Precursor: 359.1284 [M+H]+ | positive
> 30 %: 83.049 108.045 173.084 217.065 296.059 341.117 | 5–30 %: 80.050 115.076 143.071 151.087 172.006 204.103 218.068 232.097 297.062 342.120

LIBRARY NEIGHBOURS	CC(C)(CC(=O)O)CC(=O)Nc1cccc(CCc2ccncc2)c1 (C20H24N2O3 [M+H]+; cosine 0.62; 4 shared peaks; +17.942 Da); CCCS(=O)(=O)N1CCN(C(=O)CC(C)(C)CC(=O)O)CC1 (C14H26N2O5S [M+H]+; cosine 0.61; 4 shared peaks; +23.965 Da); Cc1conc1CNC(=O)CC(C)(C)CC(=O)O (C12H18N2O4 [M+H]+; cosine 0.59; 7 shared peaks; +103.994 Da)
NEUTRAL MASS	358.1199
CANDIDATE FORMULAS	C15H28ClFO2S2 (+2.2 ppm), C15H22N2O6S (+3.5 ppm), C14H17F3N6S (+6.6 ppm), C12H18N6O7 (-7.2 ppm), C19H20FN2O2P (-9.8 ppm); 96 CHNOPSFCl formulas within 10 ppm
FORMULA	C15H22N2O6S
PRECURSOR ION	C15H23N2O6S+
NEUTRAL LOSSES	H2O (water) to 341.117
GROUPS	carboxylic acid, amide, phenol, sulfonamide, benzene ring
SMILES	CN(C)S(=O)(=O)c1ccc(O)c(NC(=O)CC(C)(C)CC(=O)O)c1
INSTRUMENT	Bruker timsTOF Pro 2
COLLISION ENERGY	20/40/60 eV combined
CCS	187.9
